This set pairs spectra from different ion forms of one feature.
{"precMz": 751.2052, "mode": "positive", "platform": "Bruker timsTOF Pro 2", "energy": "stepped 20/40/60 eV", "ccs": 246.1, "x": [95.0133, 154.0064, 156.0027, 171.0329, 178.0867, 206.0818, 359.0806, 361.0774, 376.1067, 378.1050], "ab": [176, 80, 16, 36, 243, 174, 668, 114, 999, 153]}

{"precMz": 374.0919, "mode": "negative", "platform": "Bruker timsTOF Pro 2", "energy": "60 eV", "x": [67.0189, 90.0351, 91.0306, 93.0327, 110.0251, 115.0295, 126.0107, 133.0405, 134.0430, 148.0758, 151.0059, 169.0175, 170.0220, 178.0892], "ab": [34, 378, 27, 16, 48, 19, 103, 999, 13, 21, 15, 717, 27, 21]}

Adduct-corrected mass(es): 375.0990 from 751.2052 as [2M+H]+; 375.0992 from 374.0919 as [M-H]-.
formula: C18H18ClN3O4
fragments: from the [M-H]- precursor, 169.0175 C7H6ClN2O-, 133.0405 C7H5N2O-, 126.0107 C6H5ClN-, 110.0251 C5H4NO2-, 90.0351 C6H4N-
smiles: NC(=O)c1ccc(NC(=O)C2CCN(C(=O)c3ccoc3)CC2)cc1Cl
name: N-(4-carbamoyl-3-chlorophenyl)-1-(furan-3-carbonyl)piperidine-4-carboxamide
